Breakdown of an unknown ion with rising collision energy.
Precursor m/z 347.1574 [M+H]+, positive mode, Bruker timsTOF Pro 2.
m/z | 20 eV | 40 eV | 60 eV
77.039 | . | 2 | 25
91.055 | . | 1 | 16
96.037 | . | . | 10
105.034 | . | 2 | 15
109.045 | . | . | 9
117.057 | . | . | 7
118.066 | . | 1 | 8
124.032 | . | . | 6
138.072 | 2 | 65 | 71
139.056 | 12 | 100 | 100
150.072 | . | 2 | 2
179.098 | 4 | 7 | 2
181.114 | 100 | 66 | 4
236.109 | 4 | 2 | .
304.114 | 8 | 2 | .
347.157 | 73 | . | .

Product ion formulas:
105.034 C7H5O+; 77.039 C6H5+
Anyone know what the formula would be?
C19H20F2N2O2
What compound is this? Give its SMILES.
C(C(=O)N1CCN(c2ccccc2F)CC1)c1ccc(OC)c(F)c1
